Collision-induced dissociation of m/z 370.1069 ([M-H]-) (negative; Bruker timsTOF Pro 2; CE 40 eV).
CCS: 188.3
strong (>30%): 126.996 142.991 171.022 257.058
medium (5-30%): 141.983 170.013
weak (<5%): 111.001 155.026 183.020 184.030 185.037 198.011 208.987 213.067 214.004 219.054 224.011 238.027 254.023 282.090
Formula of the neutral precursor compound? C17H22ClNO6. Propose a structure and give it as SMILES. CCCOc1c(Cl)cc(C(=O)N2CCOCC2C(=O)O)cc1OCC.
